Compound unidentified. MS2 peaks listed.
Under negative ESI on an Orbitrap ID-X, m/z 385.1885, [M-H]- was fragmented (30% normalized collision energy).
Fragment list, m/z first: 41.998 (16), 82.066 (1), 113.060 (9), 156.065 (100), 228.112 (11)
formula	C20H26N4O4
smiles	c12ccccc1cc(C(=O)N1CCN(C(=O)NC(C(=O)O)C(C)CC)CC1)[nH]2
